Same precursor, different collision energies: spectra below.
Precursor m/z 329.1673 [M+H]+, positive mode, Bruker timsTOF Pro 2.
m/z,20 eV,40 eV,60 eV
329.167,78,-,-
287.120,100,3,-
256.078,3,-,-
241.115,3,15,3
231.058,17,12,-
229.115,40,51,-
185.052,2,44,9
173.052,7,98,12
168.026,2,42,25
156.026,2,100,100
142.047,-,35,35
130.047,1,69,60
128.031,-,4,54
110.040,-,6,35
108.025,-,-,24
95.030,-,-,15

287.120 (C13H17F2N2O3+) is most intense at low collision energy but is overtaken by 156.026 (C7H4F2NO+) at high collision energy.
FORMULA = C16H22F2N2O3
SMILES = CC(C)CNC(=O)c1cc(F)c(NC(=O)COC(C)C)c(F)c1
